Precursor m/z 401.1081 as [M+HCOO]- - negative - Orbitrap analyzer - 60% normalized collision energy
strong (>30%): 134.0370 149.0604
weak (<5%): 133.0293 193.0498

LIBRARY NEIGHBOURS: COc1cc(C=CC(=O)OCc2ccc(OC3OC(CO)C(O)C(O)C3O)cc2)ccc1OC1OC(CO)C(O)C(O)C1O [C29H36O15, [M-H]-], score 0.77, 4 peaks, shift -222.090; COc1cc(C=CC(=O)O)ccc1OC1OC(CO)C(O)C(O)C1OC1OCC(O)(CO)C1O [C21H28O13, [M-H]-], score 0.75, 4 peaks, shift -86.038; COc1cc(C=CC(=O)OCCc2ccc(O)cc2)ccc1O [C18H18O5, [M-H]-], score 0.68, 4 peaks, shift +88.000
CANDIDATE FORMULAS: C10H18F6N4OS (-1.8 ppm), C18H17FN4OS (-2.3 ppm), C16H20O9 (-2.3 ppm), C12H22ClFN4O3S (+3.9 ppm); 51 CHNOPSFCl formulas within 5 ppm
FORMULA: C16H20O9
FRAGMENTS: 193.0498 C10H9O4-; 149.0604 C9H9O2-; 134.0370 C8H6O2-
CLASS: Organooxygen compounds / Carbohydrates and carbohydrate conjugates
SMILES: COc1ccc(C=CC(=O)O)c(OC2OC(CO)C(O)C(O)C2O)c1
MAIN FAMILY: Asteraceae
